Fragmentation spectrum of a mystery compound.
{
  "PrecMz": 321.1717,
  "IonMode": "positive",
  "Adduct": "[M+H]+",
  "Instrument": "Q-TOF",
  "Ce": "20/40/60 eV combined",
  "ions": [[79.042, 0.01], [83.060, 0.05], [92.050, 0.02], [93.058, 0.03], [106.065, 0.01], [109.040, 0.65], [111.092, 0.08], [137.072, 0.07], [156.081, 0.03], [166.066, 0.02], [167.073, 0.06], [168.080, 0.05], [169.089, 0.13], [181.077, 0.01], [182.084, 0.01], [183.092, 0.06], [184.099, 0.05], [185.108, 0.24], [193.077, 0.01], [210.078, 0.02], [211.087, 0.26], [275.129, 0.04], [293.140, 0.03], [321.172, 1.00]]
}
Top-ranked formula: C19H20N4O. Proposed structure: CCn1nc(C)cc1C(=O)Nc1ccc(Cc2ccncc2)cc1.
